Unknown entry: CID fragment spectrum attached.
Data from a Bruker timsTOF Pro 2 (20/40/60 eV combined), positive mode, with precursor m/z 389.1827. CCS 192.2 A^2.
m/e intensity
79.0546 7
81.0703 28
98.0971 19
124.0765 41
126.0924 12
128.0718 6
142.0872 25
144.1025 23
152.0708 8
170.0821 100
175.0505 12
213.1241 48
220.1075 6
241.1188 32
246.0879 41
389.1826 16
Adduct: [M+H]+
Neutral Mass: 388.1747
Fragments: 246.0879 C12H12N3O3+; 213.1241 C10H17N2O3+; 170.0821 C8H12NO3+; 144.1025 C7H14NO2+; 142.0872 C7H12NO2+; 124.0765 C7H10NO+; 98.0971 C6H12N+; 81.0703 C6H9+
Formula: C19H24N4O5
Smiles: C1C(C)C(C(=O)O)CCN1C(=O)NC(C)c1nc(-c2ccccc2OC)no1
